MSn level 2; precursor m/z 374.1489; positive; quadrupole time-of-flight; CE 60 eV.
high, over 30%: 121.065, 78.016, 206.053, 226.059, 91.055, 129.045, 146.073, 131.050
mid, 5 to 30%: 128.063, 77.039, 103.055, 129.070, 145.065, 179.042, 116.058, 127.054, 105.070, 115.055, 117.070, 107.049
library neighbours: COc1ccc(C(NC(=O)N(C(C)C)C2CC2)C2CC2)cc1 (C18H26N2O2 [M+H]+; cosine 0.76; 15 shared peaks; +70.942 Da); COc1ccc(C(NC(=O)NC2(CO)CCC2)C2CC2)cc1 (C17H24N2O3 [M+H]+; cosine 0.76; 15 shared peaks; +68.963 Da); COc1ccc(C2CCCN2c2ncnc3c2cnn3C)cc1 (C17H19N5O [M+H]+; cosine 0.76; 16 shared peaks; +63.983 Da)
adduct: [M+H]+
candidate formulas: C16H24ClN3O5 (+3.1 ppm), C20H18F3N3O (+3.8 ppm), C11H24FN5O6S (-4.0 ppm), C13H26F2N3O3PS (+4.2 ppm), C13H24FNO10 (+8.6 ppm); 86 CHNOPSFCl formulas within 10 ppm
formula: C20H18F3N3O
fragments: 226.059 C10H7F3N3+, 131.050 C9H7O+, 129.045 C8H5N2+, 121.065 C8H9O+, 91.055 C7H7+
diagnostic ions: 121.065 = methoxybenzyl, 107.049 = hydroxybenzyl, 91.055 = benzyl/tropylium
smiles: COc1ccc(CC2CN(c3nc(C(F)(F)F)nc4ccccc34)C2)cc1
